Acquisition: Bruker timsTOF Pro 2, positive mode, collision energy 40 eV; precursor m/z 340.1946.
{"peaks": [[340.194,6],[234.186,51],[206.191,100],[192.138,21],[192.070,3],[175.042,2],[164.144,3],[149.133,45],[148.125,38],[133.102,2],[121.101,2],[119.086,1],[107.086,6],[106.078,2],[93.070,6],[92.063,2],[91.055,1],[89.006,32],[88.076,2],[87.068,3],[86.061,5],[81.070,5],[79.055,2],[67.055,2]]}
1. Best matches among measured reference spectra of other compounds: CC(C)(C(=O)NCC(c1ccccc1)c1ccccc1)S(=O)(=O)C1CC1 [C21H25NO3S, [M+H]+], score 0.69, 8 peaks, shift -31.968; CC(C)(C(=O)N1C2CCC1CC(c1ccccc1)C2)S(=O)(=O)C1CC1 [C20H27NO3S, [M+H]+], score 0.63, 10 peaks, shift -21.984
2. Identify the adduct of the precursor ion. [M+H]+
3. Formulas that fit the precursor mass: C18H29NO3S (+1.5 ppm), C13H24F3N5O2 (-2.6 ppm), C14H28F2N3O2P (-4.1 ppm), C10H26ClN9O2 (-7.3 ppm); 28 CHNOPSFCl formulas within 10 ppm
4. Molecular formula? C18H29NO3S
5. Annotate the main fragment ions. 234.186 C15H24NO+, 206.191 C14H24N+, 149.133 C11H17+
6. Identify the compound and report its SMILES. C1C2CC3CC1C(CNC(=O)C(C)(C)S(=O)(=O)C1CC1)C(C2)C3
7. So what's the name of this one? N-[(adamantan-2-yl)methyl]-2-(cyclopropanesulfonyl)-2-methylpropanamide
